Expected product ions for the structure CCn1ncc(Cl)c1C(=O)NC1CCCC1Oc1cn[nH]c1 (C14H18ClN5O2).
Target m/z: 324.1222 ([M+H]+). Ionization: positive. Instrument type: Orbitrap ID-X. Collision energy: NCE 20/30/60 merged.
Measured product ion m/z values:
- Tall (30-100%): 128.9849 [C4H2ClN2O+] 157.0162 [C6H6ClN2O+] 240.0897 [C11H15ClN3O+]
- Medium (5-30%): 146.9955 174.0429 [C6H9ClN3O+] 324.1218 [C14H19ClN5O2+]
- Short (0-5%): 67.0541 [C5H7+] 72.9837 84.0806 [C5H10N+] 85.0395 [C3H5N2O+]
